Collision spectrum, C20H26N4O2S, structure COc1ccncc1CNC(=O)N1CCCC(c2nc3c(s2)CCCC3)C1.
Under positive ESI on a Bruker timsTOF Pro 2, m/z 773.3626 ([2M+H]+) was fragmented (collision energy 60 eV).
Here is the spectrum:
223.127:33 249.107:100
